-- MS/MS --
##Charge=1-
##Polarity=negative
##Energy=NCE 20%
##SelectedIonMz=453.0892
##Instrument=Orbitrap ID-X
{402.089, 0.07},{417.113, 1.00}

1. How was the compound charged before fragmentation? [M+Cl]-
2. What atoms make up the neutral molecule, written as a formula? C20H22N2O6S
3. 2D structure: COc1cc(NS(=O)(=O)c2ccc(-c3c(C)noc3C)cc2)cc(OC)c1OC
4. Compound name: 4-(3,5-DIMETHYL-1,2-OXAZOL-4-YL)-N-(3,4,5-TRIMETHOXYPHENYL)BENZENE-1-SULFONAMIDE
